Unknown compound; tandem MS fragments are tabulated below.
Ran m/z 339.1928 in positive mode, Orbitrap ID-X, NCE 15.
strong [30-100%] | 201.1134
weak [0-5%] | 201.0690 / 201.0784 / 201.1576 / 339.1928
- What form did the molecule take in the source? [M+H]+
- Give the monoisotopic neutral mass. 338.1855
- Give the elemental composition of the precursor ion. C18H23N6O+
- Predicted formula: C18H22N6O
- RDB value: 11
- Inferred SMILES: C1CC(COc2nc(C)nc(C)c2C)CCN1c1nccc(C#N)n1
